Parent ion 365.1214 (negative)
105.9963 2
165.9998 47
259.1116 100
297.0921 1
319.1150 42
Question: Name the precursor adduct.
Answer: [M+HCOO]-
Question: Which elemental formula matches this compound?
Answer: C13H24N2O3S2
Question: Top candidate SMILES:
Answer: C(=O)(NCCS(=O)(=O)N1CCSCC1)C1CCCCC1
Question: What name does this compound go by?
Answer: N-[2-(thiomorpholine-4-sulfonyl)ethyl]cyclohexanecarboxamide
Question: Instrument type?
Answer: Bruker timsTOF Pro 2
Question: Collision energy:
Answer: stepped 20/40/60 eV
Question: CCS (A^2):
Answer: 184.7
